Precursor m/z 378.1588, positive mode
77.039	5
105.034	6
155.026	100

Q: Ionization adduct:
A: [M+H]+
Q: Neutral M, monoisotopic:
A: 377.1506
Q: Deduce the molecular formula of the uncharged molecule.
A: C19H24ClN3O3
Q: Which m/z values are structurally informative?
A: 77.039 = phenyl
Q: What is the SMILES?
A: COc1ccc(CN(C)C(=O)c2nn(C)c3c2CC(C)OC3C)cc1Cl
Q: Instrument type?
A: Bruker timsTOF Pro 2
Q: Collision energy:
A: 20/40/60 eV combined
Q: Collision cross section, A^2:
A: 192.8
